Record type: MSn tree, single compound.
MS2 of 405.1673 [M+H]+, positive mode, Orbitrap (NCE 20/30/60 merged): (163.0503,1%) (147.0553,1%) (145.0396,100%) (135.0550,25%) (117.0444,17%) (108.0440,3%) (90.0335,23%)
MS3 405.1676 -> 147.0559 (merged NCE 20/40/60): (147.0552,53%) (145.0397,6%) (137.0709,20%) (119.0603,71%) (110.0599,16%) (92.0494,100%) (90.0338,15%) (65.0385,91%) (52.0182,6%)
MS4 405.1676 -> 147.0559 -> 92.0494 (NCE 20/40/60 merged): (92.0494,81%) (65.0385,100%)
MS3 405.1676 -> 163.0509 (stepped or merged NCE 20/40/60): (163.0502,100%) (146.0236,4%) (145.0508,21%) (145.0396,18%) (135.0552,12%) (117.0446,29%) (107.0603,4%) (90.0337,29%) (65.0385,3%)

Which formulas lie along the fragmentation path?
C21H21N6O3+ -(C13H14N4O2)-> C8H7N2O+ -(C2HNO)-> C6H6N+
C21H21N6O3+ -(C13H14N4O)-> C8H7N2O2+
formula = C21H20N6O3
smiles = O=C1COCC(CC2CN(C(=O)c3cccc(-n4cnnn4)c3)c3ccccc32)N1
